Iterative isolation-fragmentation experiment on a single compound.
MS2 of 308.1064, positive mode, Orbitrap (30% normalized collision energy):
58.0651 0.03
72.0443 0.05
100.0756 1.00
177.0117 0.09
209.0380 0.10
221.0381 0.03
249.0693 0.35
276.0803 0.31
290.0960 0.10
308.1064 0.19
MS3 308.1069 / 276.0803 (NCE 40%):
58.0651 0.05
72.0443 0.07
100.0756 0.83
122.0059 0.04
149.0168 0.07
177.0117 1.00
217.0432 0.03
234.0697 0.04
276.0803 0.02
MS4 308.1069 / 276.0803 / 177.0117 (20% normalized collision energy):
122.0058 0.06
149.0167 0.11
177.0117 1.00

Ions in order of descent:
C14H18N3O3S+, minus CH4O gives C13H14N3O2S+, minus C5H9NO gives C8H5N2OS+
So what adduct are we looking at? [M+H]+. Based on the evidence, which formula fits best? C14H17N3O3S. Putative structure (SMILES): COC(=O)c1cnc(NCCCNC(C)=O)c2ccsc12.
